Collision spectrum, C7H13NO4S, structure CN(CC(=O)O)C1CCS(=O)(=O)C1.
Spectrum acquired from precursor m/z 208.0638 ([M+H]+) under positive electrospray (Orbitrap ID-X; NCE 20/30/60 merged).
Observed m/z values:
Strong, >30%: 208.0637 [C7H14NO4S+],162.0582 [C6H12NO2S+]. Medium, 5-30%: 70.0648 [C4H8N+],55.0540 [C4H7+],44.0493 [C2H6N+]. Weak, <5%: 128.0704 [C6H10NO2+].
